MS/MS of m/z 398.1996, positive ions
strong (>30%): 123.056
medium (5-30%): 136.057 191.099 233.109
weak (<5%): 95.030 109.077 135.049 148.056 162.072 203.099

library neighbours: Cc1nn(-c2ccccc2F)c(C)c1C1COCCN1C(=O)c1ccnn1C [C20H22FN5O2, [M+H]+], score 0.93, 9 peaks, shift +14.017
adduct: [M+H]+
formula: C21H24FN5O2
precursor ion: C21H25FN5O2+
fragments: 233.109 C13H14FN2O+, 203.099 C12H12FN2+, 191.099 C11H12FN2+
rdbe: 12
smiles: Cc1cc(C(=O)N2CCOCC2c2c(C)nn(-c3ccccc3F)c2C)n(C)n1
name: 4-(1,3-dimethyl-1H-pyrazole-5-carbonyl)-3-[1-(2-fluorophenyl)-3,5-dimethyl-1H-pyrazol-4-yl]morpholine
instrument: Bruker timsTOF Pro 2
collision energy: 60 eV
ccs: 199.0
